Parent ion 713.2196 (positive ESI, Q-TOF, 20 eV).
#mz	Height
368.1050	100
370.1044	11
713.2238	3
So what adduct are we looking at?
[2M+Na]+
What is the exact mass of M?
345.1147
Neutral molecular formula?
C17H19N3O3S
